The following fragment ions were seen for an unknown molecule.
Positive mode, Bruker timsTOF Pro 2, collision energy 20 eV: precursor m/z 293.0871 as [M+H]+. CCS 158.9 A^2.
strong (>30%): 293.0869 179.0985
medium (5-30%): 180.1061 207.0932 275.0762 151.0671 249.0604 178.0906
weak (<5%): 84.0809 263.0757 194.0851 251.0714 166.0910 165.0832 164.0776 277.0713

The [M+H]+ assignment implies a neutral mass of 293.0871 - 1.0073 = 292.0798 Da.
Of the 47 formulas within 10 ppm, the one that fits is C13H13FN4OS (+1.4 ppm, RDBE 9).
Fragment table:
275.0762 C13H12FN4S+, loss of water (H2O)
207.0932 C11H12FN2O+, loss of C2H2N2S
180.1061 C10H13FN2+, loss of C3HN2OS
179.0985 C10H12FN2+, loss of C3H2N2OS
151.0671 C8H8FN2+, loss of C5H6N2OS
Interpreted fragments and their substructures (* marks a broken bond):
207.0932 *C(=O)N1CCCN(C)c2ccc(F)cc21
180.1061 *N1CCCN(C)c2ccc(F)cc21
179.0985 *N1CCCN(C)c2ccc(F)cc21
Record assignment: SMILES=CN1CCCN(C(=O)c2cnsn2)c2cc(F)ccc21; formula=C13H13FN4OS
